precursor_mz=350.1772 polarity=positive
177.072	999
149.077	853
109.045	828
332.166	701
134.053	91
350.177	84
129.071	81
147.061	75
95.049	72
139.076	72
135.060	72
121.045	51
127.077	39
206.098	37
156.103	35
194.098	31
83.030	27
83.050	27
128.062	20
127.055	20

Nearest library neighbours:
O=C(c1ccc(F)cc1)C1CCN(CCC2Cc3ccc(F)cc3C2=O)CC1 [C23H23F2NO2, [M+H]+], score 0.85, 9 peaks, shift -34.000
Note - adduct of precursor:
[M+H]+
Formula:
C19H24FNO4
Which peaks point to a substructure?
109.045 = fluorobenzyl
Give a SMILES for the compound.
O=C(O)C(CNC(=O)C1(Cc2ccccc2F)CC1)C1CCOCC1
Instrument:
Bruker timsTOF Pro 2
Energy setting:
20/40/60 eV combined
CCS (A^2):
177.1
